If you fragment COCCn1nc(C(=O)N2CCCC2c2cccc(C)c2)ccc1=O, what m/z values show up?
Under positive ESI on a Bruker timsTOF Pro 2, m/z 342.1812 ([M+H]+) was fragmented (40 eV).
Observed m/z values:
91.0554 <6> = C7H7+
105.0709 <40> = C8H9+
115.0551 <5> = C9H7+
117.0707 <21> = C9H9+
119.0501 <2>
122.0481 <10> = C6H6N2O+
123.0199 <2> = C5H3N2O2+
123.0561 <10> = C6H7N2O+
128.0632 <4> = C10H8+
129.0706 <8> = C10H9+
130.0786 <35> = C10H10+
143.0864 <12> = C11H11+
145.1021 <100> = C11H13+
151.0511 <26> = C7H7N2O2+
160.1125 <2> = C11H14N+
166.0623 <6> = C7H8N3O2+
178.0618 <6> = C8H8N3O2+
181.0614 <31> = C8H9N2O3+
310.1564 <35> = C18H20N3O2+
Collision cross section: 179.3
